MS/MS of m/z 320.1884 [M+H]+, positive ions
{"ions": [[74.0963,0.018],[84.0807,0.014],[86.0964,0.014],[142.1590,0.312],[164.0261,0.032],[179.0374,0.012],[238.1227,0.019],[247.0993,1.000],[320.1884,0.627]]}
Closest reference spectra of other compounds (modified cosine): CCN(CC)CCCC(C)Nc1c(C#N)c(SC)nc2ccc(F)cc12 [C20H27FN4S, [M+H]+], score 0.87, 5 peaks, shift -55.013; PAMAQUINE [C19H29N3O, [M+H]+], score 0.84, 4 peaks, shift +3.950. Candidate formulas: C16H22FN5O (+0.9 ppm), C18H26ClN3 (-1.3 ppm), C13H23F2N5O2 (-2.7 ppm), C19H21N5 (+4.5 ppm); 10 CHNOPSFCl formulas within 5 ppm. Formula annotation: C18H26ClN3. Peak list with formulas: 247.0993 C14H16ClN2+, 164.0261 C9H7ClN+, 142.1590 C9H20N+. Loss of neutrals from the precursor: C4H11N (diethylamine) to 247.0993. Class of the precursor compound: Aminoquinolines and derivatives. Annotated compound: Chloroquine. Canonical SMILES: CCN(CC)CCCC(C)Nc1ccnc2cc(Cl)ccc12. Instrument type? Orbitrap ID-X. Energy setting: 20% (normalized).
